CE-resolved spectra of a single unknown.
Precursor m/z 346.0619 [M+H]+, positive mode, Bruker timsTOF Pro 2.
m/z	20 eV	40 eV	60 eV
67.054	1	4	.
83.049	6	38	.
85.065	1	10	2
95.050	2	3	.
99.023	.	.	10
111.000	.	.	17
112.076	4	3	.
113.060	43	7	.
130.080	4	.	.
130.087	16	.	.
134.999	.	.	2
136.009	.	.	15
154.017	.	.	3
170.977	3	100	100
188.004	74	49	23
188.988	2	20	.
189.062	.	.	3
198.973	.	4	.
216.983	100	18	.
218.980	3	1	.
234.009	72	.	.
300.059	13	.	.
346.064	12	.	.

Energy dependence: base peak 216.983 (C9H7Cl2O2+) at low CE -> 170.977 (C8H5Cl2+) at high CE.
Question: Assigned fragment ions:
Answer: 300.059 C14H16Cl2NO2+, 234.009 C9H10Cl2NO2+, 216.983 C9H7Cl2O2+, 188.988 C8H7Cl2O+, 188.004 C8H8Cl2N+, 170.977 C8H5Cl2+, 136.009 C8H5Cl+, 130.087 C6H12NO2+
Question: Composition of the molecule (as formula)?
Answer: C15H17Cl2NO4
Question: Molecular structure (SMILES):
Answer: CC1CC(C(=O)NC(C)(C(=O)O)c2ccc(Cl)c(Cl)c2)CO1
